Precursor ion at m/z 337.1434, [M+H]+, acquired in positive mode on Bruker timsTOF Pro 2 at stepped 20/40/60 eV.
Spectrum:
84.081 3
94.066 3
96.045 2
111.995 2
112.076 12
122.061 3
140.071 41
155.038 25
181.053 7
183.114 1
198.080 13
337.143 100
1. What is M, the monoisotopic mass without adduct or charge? 336.1353
2. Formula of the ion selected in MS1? C16H22ClN4O2+
3. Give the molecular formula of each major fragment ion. 198.080 C9H13ClN3+, 181.053 C9H10ClN2+, 155.038 C7H8ClN2+, 140.071 C7H10NO2+, 112.076 C6H10NO+
4. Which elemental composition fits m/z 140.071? C7H10NO2+
5. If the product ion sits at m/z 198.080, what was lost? C7H9NO2
6. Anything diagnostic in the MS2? 84.081 = tetrahydropyridinium (piperidine type)
7. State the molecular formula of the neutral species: C16H21ClN4O2
8. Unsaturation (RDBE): 8
9. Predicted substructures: amide, lactam, aniline nitrogen, pyridine, piperazine, aryl chloride
10. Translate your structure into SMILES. CN1CCC(C(=O)N2CCN(c3ccc(Cl)cn3)CC2)CC1=O
